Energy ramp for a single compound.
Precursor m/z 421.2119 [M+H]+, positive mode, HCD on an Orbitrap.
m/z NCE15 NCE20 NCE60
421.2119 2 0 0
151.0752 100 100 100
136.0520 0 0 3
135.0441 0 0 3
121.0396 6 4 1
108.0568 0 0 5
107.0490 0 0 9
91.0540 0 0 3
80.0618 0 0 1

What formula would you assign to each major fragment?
151.0752 C9H11O2+
Determine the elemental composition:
C25H28N2O4
SMILES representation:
COc1ccc(CN(C(=O)c2ccc(OCC(C)C)cc2)c2ccccn2)cc1OC
